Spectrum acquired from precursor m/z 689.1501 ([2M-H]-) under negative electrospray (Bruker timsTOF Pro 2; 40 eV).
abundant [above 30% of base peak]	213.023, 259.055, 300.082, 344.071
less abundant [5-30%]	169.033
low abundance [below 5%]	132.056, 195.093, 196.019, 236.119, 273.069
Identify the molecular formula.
C16H15N3O4S
Assign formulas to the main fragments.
344.071 C16H14N3O4S-, 213.023 C9H9O4S-, 169.033 C8H9O2S-
Write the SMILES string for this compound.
Cc1cc(S(=O)(=O)NCc2ccc(C#N)cn2)cc(C(=O)O)c1C
